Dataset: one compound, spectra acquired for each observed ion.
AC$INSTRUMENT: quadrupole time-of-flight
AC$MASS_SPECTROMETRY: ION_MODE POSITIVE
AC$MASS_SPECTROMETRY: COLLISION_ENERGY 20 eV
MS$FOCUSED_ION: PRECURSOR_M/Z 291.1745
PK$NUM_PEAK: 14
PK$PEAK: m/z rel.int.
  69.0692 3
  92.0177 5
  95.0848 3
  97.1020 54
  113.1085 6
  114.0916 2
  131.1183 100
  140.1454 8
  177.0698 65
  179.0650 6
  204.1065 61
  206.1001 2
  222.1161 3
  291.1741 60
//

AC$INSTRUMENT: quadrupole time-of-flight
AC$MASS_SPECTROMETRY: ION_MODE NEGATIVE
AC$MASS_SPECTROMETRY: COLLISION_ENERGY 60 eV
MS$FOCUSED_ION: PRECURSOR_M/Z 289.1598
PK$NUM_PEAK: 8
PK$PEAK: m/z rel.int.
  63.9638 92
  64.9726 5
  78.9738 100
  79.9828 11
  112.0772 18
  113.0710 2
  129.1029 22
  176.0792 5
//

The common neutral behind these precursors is 290.1672 from 291.1745 as [M+H]+, 290.1671 from 289.1598 as [M-H]-.
1. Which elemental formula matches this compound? C13H26N2O3S
2. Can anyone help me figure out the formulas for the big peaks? from the [M-H]- precursor, 129.1029 C6H13N2O-, 112.0772 C6H10NO-, 79.9828 H2NO2S-, 78.9738 HNO2S-, 63.9638 O2S-
3. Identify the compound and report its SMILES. CCCNC(=O)C(C)NS(=O)(=O)CC1CCCCC1
